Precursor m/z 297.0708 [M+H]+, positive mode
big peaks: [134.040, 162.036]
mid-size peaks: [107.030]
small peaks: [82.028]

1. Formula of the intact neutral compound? C13H13FN2O3S
2. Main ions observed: 162.036 C9H5FNO+; 134.040 C8H5FN+
3. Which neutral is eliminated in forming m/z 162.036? C4H9NO2S
4. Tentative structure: C1(S(C)(=O)=O)CN(C(=O)c2cc3c(F)cccc3[nH]2)C1
5. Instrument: Bruker timsTOF Pro 2
6. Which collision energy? 40 eV
7. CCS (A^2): 167.2
